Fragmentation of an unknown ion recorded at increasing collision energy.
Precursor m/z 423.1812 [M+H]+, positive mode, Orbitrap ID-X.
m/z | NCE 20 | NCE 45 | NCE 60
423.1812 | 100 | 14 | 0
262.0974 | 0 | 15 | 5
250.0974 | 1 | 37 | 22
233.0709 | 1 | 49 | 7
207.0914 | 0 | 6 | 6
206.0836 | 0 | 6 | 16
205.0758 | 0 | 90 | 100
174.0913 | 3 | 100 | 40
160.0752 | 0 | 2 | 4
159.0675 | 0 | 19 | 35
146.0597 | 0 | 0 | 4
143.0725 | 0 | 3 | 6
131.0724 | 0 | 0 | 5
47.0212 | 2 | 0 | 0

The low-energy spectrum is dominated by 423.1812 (C26H23N4O2+), the high-energy spectrum by 205.0758 (C14H9N2+).
Fragments: 262.0974 C16H12N3O+, 250.0974 C15H12N3O+, 233.0709 C15H9N2O+, 206.0836 C14H10N2+, 205.0758 C14H9N2+, 174.0913 C11H12NO+
Formula: C26H22N4O2
Name: N-[2-(5-METHOXY-1H-INDOL-3-YL)ETHYL]-2-(PYRIDIN-2-YL)QUINOLINE-4-CARBOXAMIDE
Smiles: N(CCc1c[nH]c2ccc(OC)cc12)C(=O)c1cc(-c2ccccn2)nc2ccccc12
